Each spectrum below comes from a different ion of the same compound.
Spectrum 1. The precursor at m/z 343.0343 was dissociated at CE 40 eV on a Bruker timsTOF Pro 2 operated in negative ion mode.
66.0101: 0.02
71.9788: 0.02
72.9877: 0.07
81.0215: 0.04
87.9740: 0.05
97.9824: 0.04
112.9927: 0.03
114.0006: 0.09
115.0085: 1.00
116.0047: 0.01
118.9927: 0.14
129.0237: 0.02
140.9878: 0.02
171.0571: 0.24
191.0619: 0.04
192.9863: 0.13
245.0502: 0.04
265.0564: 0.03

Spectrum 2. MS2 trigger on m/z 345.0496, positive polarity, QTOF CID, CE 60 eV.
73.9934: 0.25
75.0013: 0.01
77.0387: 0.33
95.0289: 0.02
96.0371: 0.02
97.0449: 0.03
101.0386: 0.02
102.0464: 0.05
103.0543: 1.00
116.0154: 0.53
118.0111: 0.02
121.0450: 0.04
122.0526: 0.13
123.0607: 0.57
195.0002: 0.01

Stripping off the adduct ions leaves 344.0416 from 343.0343 as [M-H]-, 344.0423 from 345.0496 as [M+H]+.
Formula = C12H13FN4O3S2
Fragments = from the [M-H]- precursor, 245.0502 C11H9N4OS-, 192.9863 C3H5N4O2S2-, 115.0085 C2H3N4S-, 112.9927 C2HN4S-, 97.9824 C2N3S-
Smiles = CS(=O)(=O)Nc1nnc(NC(=O)C(C)c2ccccc2F)s1
